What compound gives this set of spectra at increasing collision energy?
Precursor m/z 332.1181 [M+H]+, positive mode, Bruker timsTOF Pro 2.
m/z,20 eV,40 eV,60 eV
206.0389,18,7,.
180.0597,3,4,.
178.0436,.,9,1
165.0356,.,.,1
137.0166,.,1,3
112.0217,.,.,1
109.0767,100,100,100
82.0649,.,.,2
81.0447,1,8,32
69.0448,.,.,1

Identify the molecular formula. C15H17N5O2S. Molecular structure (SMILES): Cc1nc(-c2cnn(C)c2)sc1C(=O)OCCCn1cccn1.
